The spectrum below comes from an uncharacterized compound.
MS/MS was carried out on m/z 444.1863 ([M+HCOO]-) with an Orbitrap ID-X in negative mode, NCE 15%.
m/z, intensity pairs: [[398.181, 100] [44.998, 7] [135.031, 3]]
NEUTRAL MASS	399.1882
PRECURSOR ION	C19H25F3N5O4-
FRAGMENTS	398.181 C18H23F3N5O2-
NEUTRAL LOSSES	CH2O2 (formic acid from the adduct) to 398.181
FORMULA	C18H24F3N5O2
RDBE	8
GROUPS	lactam; urea; piperidine; pyrazole; trifluoromethyl
SMILES	O=C(Nc1cn(CC(F)(F)F)nc1C1CC1)N1CCC(N2CCCC2=O)CC1
